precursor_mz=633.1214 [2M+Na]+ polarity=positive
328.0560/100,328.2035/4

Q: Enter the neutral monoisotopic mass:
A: 305.0657
Q: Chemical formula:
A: C14H15N3OS2
Q: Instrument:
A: Bruker timsTOF Pro 2
Q: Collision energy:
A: 40 eV
Q: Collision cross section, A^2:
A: 230.3
